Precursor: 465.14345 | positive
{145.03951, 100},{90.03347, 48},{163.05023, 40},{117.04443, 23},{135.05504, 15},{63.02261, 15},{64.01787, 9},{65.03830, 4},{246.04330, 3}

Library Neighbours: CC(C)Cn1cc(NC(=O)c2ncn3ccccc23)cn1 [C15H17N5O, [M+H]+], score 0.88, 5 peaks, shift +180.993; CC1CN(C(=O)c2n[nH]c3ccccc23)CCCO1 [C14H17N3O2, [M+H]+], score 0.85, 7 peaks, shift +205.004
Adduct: [M+H]+
Neutral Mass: 464.1364
Formula: C23H21ClN6O3
Groups: amide; methoxy; pyridine; imidazole; pyrimidine; aryl chloride
Smiles: COCCOc1nc(-c2ccc(Cl)nc2)nc2c1CN(C(=O)c1ncn3ccccc13)CC2
Name: THPP-1
Instrument: Orbitrap ID-X, MSn scans merged into one pseudo-MS2
Collision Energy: stepped or merged NCE 20/30/40/60
